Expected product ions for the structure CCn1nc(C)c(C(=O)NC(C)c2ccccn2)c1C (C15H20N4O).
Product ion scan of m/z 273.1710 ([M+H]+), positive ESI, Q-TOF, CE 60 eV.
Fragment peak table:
dominant (above 30% of base peak): 123.0559 [C6H7N2O+]
intermediate (5-30%): 82.0295
minor (below 5%): 151.0870 [C8H11N2O+]
